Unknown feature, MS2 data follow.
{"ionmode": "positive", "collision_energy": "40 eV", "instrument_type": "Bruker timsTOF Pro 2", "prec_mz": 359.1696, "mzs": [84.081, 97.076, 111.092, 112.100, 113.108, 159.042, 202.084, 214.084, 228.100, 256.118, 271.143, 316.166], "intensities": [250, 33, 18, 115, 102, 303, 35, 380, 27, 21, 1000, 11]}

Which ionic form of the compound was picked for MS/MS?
[M+H]+
Assigned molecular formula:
C16H21F3N4O2
Anyone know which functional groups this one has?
amide; tertiary amine; urea; benzene ring; piperazine; trifluoromethyl
Structure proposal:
CC(C(=O)NC(N)=O)N1CCN(Cc2ccc(C(F)(F)F)cc2)CC1
